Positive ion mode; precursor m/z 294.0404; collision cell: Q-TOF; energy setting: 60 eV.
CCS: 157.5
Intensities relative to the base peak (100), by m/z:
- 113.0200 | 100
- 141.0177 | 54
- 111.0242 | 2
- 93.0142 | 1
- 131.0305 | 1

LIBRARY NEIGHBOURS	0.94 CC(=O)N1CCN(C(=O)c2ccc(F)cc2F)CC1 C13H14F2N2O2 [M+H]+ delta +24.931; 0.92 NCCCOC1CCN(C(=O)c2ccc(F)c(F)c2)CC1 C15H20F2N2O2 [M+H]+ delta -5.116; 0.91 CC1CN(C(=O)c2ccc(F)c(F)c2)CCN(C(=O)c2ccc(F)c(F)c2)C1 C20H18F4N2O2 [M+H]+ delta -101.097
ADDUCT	[M+H-NH3]+
FORMULA	C14H12F2N2O2S
SMILES	Cc1sc(NC(=O)c2cc(F)ccc2F)c(C(N)=O)c1C
